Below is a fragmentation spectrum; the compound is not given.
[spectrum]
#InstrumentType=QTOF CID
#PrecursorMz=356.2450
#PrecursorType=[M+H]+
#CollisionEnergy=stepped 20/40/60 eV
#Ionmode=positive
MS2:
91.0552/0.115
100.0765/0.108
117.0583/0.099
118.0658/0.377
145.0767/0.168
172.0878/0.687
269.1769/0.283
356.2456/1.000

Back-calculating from [M+H]+, 356.2450 - 1.0073 yields a neutral mass of 355.2377 Da.
Formula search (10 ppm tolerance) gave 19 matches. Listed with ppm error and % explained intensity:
C20H29N5O +1.4 ppm, 100%
C18H34N3O2P -3.2 ppm, 53%
C20H34FNOS +9.0 ppm, 53%
Taking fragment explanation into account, C20H29N5O ranks highest (+1.4 ppm; RDBE 9).
Diagnostic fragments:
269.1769 C16H21N4+, loss of morpholine (C4H9NO)
172.0878 C10H10N3+, loss of C10H20N2O
118.0658 C8H8N+, loss of C12H22N4O
100.0765 C5H10NO+, loss of C15H20N4; methylene-morpholinium
91.0552 C7H7+, loss of C13H23N5O; benzyl/tropylium
Suggested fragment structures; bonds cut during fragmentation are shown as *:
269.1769 *CC1CCCN(Cc2ccc(-n3cncn3)c(C)c2)C1
172.0878 *Cc1ccc(-n2cncn2)c(C)c1
100.0765 *CN1CCOCC1
91.0552 *c1ccc(*)c(C)c1
The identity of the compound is Cc1cc(CN2CCCC(CN3CCOCC3)C2)ccc1-n1cncn1, formula C20H29N5O.
Caveat: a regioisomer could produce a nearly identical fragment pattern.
